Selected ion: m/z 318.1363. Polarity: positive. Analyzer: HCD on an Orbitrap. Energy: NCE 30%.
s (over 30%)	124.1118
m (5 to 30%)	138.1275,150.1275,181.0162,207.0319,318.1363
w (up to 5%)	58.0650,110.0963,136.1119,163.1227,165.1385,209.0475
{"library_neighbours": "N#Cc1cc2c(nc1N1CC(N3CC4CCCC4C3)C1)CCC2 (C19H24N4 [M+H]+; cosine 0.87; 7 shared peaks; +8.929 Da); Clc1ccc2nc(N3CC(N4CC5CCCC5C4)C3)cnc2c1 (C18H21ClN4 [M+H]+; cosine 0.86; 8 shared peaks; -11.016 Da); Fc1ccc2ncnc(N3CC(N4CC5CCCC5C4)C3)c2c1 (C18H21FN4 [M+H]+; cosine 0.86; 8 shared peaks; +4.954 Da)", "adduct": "[M+H]+", "formula": "C17H20ClN3O", "fragments": "181.0162 C8H6ClN2O+; 150.1275 C10H16N+; 124.1118 C8H14N+", "smiles": "Clc1ccc2oc(N3CC(N4CC5CCCC5C4)C3)nc2c1"}
